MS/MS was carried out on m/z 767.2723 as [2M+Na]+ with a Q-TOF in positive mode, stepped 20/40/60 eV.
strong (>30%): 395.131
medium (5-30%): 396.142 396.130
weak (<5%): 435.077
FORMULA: C16H19F3N4O3
PRECURSOR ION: C32H38F6N8NaO6+
